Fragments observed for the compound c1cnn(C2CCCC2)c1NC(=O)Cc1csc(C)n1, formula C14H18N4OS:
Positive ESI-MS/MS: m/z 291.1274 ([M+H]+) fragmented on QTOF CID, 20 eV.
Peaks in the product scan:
m/z 84.056 443 = C3H6N3+; 112.022 109 = C5H6NS+; 140.017 398 = C6H6NOS+; 152.119 54 = C8H14N3+; 205.054 95 = C9H9N4S+; 223.065 1000 = C9H11N4OS+; 225.062 72; 291.128 384 = C14H19N4OS+
